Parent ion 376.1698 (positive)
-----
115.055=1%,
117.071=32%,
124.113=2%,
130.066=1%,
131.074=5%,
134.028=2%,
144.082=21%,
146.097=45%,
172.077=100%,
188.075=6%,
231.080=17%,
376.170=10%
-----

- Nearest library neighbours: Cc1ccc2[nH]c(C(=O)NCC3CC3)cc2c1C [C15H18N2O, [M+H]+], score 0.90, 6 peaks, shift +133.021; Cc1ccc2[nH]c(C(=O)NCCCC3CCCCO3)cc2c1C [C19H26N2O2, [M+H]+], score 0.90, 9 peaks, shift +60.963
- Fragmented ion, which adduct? [M+H]+
- Neutral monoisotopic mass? 375.1617
- Candidate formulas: C11H27ClFN7O2S (+1.5 ppm), C19H25N3O3S (+2.3 ppm), C11H21N9O6 (+2.8 ppm), C15H27ClN5O2P (+9.2 ppm); 82 CHNOPSFCl formulas within 10 ppm
- Which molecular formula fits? C19H25N3O3S
- Putative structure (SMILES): Cc1ccc2[nH]c(C(=O)NC3CCCN(S(=O)(=O)C4CC4)C3)cc2c1C
- Instrument: Bruker timsTOF Pro 2
- Collision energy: 20/40/60 eV combined
- Collision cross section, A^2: 190.6
